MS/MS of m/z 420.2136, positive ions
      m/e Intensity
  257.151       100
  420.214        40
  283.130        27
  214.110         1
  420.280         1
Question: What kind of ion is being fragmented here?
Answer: [M+H]+
Question: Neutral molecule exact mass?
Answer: 419.2070
Question: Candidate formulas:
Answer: C16H32F3N3O4S (-0.6 ppm), C22H25N7O2 (-1.5 ppm), C20H24F3N7 (+4.3 ppm); 58 CHNOPSFCl formulas within 5 ppm
Question: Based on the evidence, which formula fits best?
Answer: C22H25N7O2
Question: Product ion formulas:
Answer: 283.130 C14H15N6O+; 257.151 C13H17N6+
Question: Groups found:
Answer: urea, benzene ring, pyridine, piperazine
Question: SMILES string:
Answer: CCOc1ccccc1NC(=O)N1CCN(c2ccc(Nc3cccnc3)nn2)CC1
Question: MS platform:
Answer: Orbitrap ID-X
Question: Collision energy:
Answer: NCE 20
